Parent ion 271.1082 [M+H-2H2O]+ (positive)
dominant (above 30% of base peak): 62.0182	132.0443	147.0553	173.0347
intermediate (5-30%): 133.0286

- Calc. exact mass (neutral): 306.1216
- Proposed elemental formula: C15H18N2O5
- Identify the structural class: Benzenoids > Benzene and substituted derivatives > Benzoic acids and derivatives
- Structure, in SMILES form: N(=Cc1ccccc1C(=O)O)NC(=O)CCCCCC(=O)O
- Record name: IDE1
- Instrument: Orbitrap ID-X
- CE: 30% (normalized)
